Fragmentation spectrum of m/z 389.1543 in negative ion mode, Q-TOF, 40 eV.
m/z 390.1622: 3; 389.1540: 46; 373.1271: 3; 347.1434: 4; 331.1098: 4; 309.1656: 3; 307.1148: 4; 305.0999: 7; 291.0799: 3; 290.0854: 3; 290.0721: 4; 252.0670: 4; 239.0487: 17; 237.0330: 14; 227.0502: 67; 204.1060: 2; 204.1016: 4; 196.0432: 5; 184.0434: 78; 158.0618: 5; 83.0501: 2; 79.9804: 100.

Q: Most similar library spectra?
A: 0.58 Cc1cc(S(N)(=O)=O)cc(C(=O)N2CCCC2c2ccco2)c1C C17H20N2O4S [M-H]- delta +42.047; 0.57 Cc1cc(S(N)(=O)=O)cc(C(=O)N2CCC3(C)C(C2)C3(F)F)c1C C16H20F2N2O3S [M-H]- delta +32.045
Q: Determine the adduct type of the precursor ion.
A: [M-H]-
Q: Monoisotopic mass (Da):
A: 390.1613
Q: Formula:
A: C20H26N2O4S
Q: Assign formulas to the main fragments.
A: 239.0487 C10H11N2O3S-; 184.0434 C8H10NO2S-; 79.9804 H2NO2S-
Q: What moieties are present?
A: amide; sulfonamide; benzene ring; furan
Q: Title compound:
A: 3,4-dimethyl-5-[2-(5-methylfuran-2-yl)azepane-1-carbonyl]benzene-1-sulfonamide
Q: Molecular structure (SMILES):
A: Cc1ccc(C2CCCCCN2C(=O)c2cc(S(N)(=O)=O)cc(C)c2C)o1
